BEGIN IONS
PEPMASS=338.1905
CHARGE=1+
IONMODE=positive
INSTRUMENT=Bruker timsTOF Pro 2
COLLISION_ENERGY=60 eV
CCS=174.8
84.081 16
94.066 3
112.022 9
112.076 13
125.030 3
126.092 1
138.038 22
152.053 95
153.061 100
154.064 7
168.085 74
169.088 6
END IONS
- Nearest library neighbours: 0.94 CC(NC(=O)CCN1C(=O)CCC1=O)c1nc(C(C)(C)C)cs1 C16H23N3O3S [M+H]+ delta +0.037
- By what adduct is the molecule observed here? [M+H]+
- Monoisotopic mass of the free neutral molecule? 337.1824
- Which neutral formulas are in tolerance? C14H28FN3O3S (-0.9 ppm), C15H21F2N7 (+1.7 ppm), C17H27N3O2S (+2.4 ppm), C16H29ClFNO3 (+3.6 ppm), C14H23N7O3 (-8.9 ppm); 30 CHNOPSFCl formulas within 10 ppm
- What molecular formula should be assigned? C17H27N3O2S
- What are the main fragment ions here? 168.085 C9H14NS+; 153.061 C8H11NS+; 152.053 C8H10NS+
- Propose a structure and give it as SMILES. CC(=O)N1CCC(C(=O)NC(C)c2nc(C(C)(C)C)cs2)CC1
